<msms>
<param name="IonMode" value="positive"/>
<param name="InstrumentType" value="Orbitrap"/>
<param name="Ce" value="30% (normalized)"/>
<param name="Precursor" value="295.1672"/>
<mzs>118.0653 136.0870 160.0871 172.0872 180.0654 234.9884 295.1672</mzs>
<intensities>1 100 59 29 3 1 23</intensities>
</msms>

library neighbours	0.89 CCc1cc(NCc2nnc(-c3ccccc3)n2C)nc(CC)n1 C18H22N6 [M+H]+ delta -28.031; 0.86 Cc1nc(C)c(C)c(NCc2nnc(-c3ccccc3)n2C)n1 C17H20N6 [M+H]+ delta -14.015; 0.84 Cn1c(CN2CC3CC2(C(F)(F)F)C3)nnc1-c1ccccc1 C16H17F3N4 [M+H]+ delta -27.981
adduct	[M+H]+
candidate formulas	C13H27O5P (+1.1 ppm), C16H18N6 (+2.1 ppm), C15H23ClN4 (-4.1 ppm); 12 CHNOPSFCl formulas within 5 ppm
formula	C16H18N6
precursor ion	C16H19N6+
smiles	Cc1cc(NCc2nnc(-c3ccccc3)n2C)nc(C)n1
